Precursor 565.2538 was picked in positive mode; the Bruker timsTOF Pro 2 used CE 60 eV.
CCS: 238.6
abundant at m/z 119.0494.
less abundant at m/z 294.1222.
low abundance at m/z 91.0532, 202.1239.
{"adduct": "[2M+Na]+", "formula": "C15H17N3O2", "fragments": "294.1222 C15H17N3NaO2+, 202.1239 C13H16NO+, 119.0494 C8H7O+", "rdbe": "9", "groups": "amide; benzene ring; piperidine", "smiles": "Cc1ccc(C(=O)N2CCCCC2c2ncon2)cc1", "name": "1-(4-methylbenzoyl)-2-(1,2,4-oxadiazol-3-yl)piperidine"}
